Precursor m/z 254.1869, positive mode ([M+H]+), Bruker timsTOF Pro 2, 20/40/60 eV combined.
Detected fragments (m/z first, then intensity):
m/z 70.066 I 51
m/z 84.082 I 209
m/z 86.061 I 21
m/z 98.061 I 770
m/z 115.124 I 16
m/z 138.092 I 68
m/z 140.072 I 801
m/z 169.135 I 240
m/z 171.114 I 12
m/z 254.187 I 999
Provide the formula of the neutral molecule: C13H23N3O2. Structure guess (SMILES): C1CC(=O)N(CCC(=O)N2CCCC(NC)C2)C1.
